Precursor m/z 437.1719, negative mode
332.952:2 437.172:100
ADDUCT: [M+Cl]-
CANDIDATE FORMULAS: C12H23F5N10 (-0.6 ppm), C21H29F3O4 (+1.8 ppm), C23H30O6 (-4.3 ppm); 47 CHNOPSFCl formulas within 5 ppm
FORMULA: C23H30O6
INSTRUMENT: Orbitrap ID-X
COLLISION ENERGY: 15% (normalized)
